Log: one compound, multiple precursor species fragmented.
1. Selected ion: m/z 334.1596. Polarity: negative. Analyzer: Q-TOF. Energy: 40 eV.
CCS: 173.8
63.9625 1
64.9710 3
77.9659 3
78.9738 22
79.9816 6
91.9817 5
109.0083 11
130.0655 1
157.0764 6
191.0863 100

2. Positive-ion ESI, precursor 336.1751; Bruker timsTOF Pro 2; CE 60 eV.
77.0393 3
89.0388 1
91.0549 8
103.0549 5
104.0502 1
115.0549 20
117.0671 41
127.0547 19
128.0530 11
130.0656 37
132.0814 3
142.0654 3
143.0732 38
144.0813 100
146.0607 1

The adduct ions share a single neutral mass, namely 335.1669 from 334.1596 as [M-H]-, 335.1678 from 336.1751 as [M+H]+.
1. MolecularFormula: C17H25N3O2S
2. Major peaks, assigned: from the [M+H]+ precursor, 144.0813 C10H10N+; 143.0732 C10H9N+; 130.0656 C9H8N+; 127.0547 C10H7+; 115.0549 C9H7+
3. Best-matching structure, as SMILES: CN(C1CCCCC1)S(=O)(=O)NCCc1c[nH]c2ccccc12
